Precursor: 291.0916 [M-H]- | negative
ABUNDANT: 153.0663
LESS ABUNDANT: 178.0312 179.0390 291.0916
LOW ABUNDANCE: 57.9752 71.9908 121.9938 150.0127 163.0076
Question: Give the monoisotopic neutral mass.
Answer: 292.0994
Question: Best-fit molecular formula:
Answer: C13H16N4O2S
Question: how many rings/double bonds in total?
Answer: 8
Question: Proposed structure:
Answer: Cn1cc(-c2csc(NC(=O)C3CCOCC3)n2)cn1
Question: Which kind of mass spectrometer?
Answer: Orbitrap ID-X
Question: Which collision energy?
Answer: NCE 45
